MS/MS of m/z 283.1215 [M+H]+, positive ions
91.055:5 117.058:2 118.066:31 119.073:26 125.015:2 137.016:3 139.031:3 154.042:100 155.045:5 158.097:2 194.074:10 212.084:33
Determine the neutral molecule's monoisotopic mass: 282.1135
Provide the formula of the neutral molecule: C14H19ClN2O2
Give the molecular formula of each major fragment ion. 212.084 C11H15ClNO+; 194.074 C11H13ClN+; 154.042 C8H9ClN+; 119.073 C8H9N+; 118.066 C8H8N+
Rings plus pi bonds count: 6
Notes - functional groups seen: amide, primary amine, benzene ring, morpholine, aryl chloride
SMILES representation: c1ccc(Cl)c(C2CN(C(=O)C(C)N)C(C)CO2)c1
Library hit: (2R)-2-amino-1-[2-(2-chlorophenyl)-5-methylmorpholin-4-yl]propan-1-one
MS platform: Bruker timsTOF Pro 2
CE: 40 eV
Collision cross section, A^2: 159.4
